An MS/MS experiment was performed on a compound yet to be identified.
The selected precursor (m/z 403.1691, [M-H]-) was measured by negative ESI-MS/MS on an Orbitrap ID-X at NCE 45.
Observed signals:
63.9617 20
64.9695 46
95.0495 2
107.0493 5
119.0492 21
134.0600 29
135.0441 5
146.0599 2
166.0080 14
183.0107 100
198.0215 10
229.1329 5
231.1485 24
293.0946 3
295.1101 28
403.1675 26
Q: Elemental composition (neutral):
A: C21H28N2O4S
Q: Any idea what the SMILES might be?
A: CC(=O)c1cccc(S(=O)(=O)NCC2CCN(Cc3cc(C)oc3C)CC2)c1
